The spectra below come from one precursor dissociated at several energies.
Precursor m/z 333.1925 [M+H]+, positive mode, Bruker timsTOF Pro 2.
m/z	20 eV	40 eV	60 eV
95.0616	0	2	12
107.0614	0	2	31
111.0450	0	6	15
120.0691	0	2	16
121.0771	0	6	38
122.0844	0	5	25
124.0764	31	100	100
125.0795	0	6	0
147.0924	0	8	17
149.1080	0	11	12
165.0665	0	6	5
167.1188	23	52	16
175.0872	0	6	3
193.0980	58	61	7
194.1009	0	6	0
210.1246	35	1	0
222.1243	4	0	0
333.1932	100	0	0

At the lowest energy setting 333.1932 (C17H25N4O3+) is the base peak; at the highest, 124.0764 (C7H10NO+) is.
Empirical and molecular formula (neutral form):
C17H24N4O3
Annotated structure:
CCc1nc(C)c(CNC(=O)C2CCCOC2c2nccn2C)o1
